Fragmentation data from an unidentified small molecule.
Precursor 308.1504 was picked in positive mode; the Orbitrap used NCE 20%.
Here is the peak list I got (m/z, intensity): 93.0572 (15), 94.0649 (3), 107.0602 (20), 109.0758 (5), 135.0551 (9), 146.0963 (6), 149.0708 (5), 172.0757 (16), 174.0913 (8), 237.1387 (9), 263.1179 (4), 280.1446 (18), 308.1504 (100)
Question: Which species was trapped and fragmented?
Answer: [M+H]+
Question: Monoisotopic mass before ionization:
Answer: 307.1433
Question: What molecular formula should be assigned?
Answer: C17H17N5O
Question: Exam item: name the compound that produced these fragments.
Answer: 1-(4-ethylphenyl)-N-[(pyridin-4-yl)methyl]-1H-1,2,3-triazole-4-carboxamide
Question: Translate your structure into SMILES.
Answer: CCc1ccc(-n2cc(C(=O)NCc3ccncc3)nn2)cc1
